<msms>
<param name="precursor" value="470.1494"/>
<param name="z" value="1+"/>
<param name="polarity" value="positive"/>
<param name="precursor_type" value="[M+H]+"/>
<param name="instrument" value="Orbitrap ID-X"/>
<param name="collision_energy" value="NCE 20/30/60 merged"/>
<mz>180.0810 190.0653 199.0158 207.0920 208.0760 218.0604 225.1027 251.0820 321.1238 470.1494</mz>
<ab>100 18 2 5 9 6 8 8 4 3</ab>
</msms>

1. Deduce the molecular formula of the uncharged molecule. C22H20F5N3O3
2. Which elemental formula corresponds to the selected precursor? C22H21F5N3O3+
3. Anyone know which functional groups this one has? amide; lactam; benzene ring; trifluoromethyl
4. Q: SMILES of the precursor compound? CC(C)(C(=O)NCC(F)(F)C(F)(F)F)C(=O)NC1C(=O)Nc2ccccc2-c2ccccc21
